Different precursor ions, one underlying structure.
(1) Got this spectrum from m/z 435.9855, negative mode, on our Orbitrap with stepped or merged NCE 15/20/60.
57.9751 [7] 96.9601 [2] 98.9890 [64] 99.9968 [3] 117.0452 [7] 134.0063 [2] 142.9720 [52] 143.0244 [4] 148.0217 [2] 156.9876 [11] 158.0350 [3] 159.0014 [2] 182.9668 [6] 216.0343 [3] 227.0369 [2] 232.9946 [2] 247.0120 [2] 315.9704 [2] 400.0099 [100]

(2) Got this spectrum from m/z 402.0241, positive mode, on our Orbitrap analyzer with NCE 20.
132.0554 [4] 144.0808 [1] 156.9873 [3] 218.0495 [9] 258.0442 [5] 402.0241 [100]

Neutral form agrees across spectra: 401.0161 from 435.9855 as [M+Cl]-; 401.0168 from 402.0241 as [M+H]+.
Formula	C17H12ClN5OS2
Fragments	from the [M+Cl]- precursor, 216.0343 C9H6N5S-, 182.9668 C8H4ClOS-, 156.9876 C7H6ClS-, 142.9720 C6H4ClS-, 57.9751 CNS-
Smiles	O=C(CSc1ccc(Cl)cc1)Nc1ccc(-c2nn3cnnc3s2)cc1
